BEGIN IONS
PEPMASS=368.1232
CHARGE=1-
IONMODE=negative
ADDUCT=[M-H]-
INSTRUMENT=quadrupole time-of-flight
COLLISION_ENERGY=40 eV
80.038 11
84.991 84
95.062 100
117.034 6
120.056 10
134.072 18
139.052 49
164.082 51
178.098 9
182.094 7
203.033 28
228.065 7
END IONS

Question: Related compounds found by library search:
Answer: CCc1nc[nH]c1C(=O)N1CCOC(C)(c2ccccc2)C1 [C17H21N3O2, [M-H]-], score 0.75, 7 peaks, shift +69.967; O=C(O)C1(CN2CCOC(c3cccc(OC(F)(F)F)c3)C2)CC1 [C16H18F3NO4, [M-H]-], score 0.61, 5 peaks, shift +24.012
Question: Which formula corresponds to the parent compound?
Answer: C17H18F3N3O3
Question: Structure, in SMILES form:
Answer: CCc1nc[nH]c1C(=O)N1CCOC(c2cccc(OC(F)(F)F)c2)C1
